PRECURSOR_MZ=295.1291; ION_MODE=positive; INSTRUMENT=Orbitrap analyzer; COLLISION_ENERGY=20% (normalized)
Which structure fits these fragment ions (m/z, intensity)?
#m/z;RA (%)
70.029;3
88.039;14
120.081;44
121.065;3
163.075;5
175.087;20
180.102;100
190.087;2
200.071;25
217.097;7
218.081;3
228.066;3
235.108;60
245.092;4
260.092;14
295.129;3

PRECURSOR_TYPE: [M+H]+. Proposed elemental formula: C14H18N2O5. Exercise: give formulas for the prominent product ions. 260.092 C14H14NO4+, 235.108 C12H15N2O3+, 217.097 C12H13N2O2+, 200.071 C12H10NO2+, 180.102 C10H14NO2+, 175.087 C10H11N2O+, 120.081 C8H10N+, 88.039 C3H6NO2+. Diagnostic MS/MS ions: 120.081 = phenylalanine immonium. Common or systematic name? aspartame. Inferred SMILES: COC(=O)C(Cc1ccccc1)NC(=O)C(N)CC(=O)O.
